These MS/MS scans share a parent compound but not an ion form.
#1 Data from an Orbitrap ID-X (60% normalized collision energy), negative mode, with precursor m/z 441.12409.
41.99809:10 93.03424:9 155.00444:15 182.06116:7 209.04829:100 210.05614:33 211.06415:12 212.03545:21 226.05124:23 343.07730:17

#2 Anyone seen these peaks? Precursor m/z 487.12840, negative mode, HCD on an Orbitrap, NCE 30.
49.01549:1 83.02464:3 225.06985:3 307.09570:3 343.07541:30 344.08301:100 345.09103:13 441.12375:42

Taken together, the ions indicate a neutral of 442.1314 from 441.12409 as [M-H]-, 442.1302 from 487.12840 as [M+HCOO]-.
Deduce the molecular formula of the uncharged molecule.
C21H22N4O5S
For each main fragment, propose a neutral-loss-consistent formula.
from the [M-H]- precursor, 343.07730 C17H15N2O4S-; 210.05614 C13H8NO2-; 182.06116 C12H8NO-; 93.03424 C6H5O-; 41.99809 CNO-
Top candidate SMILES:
Cc1nc(COc2ccc(C(=O)Nc3ccc(S(=O)(=O)N(C)C4CC4)cc3)cc2)no1
